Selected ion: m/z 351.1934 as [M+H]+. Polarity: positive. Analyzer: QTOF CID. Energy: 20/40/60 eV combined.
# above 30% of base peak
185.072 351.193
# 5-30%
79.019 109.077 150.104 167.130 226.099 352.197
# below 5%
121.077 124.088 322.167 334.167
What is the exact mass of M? 350.1855. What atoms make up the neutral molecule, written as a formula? C19H22N6O. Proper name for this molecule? rac-(3R,4S)-1-(3-benzyl-1H-pyrazole-5-carbonyl)-4-(1-methyl-1H-imidazol-5-yl)pyrrolidin-3-amine. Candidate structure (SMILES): Cn1cncc1C1CN(C(=O)c2cc(Cc3ccccc3)n[nH]2)CC1N.
